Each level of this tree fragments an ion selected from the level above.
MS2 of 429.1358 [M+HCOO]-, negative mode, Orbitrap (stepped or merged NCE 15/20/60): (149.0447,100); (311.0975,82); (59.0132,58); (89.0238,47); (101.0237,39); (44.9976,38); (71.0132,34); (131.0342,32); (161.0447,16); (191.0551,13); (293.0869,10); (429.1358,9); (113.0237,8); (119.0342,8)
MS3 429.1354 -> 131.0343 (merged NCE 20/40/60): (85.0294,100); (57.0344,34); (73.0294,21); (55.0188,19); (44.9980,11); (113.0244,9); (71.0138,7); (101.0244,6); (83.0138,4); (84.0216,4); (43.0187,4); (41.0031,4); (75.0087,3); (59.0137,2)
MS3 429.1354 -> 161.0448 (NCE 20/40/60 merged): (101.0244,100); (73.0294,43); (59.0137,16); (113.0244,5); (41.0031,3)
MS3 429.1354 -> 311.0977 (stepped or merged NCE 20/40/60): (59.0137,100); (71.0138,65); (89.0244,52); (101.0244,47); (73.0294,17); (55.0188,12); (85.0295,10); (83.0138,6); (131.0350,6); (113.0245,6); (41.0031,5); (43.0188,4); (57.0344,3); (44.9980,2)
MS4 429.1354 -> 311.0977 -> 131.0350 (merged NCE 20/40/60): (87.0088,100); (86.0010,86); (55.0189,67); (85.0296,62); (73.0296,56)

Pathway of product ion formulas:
C14H25N2O13- -(C9H18N2O9)-> C5H7O4-
C14H25N2O13- -(C8H16N2O8)-> C6H9O5-
C14H25N2O13- -(C3H6N2O3)-> C11H19O10- -(C6H12O6)-> C5H7O4-
formula: C13H24N2O11
class: Organooxygen compounds
np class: Alkaloids; Pseudoalkaloids
name: Macrozamin
smiles: C[N+]([O-])=NCOC1OC(COC2OCC(O)C(O)C2O)C(O)C(O)C1O
reported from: Cycas revoluta, Cycas media
